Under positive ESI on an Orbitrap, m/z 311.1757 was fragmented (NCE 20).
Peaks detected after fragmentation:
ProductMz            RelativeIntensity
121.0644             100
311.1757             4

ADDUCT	[M+H]+
FRAGMENTS	121.0644 C8H9O+
FORMULA	C19H22N2O2
GROUPS	methoxy; tertiary amine; benzene ring; pyridine; piperidine
SMILES	COc1ccc(CN2CC3CC(C2)c2cccc(=O)n2C3)cc1
